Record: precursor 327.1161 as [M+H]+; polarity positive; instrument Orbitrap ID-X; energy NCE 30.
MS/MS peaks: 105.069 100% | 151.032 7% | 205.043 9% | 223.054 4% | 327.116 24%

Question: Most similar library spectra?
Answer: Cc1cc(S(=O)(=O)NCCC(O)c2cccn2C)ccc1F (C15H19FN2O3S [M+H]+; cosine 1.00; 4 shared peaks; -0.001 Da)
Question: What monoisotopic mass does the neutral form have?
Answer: 326.1089
Question: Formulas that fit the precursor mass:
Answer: C18H18N2O2S (-0.2 ppm), C18H15F5 (-1.7 ppm), C15H19FN2O3S (-3.7 ppm); 31 CHNOPSFCl formulas within 5 ppm
Question: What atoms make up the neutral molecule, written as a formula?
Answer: C18H18N2O2S
Question: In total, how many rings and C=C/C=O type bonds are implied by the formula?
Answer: 11
Question: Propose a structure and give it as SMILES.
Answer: O=C(O)CCn1c(SCCc2ccccc2)nc2ccccc21
